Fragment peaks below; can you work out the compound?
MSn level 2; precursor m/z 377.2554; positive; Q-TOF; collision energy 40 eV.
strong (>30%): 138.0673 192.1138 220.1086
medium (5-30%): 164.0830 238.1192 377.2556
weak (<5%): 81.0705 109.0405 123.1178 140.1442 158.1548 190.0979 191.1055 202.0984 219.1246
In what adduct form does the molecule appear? [M+H]+
Top-ranked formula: C20H32N4O3
Write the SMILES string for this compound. COc1ccnc(N2CCC(C(=O)NCC3(CCO)CCCCC3)CC2)n1
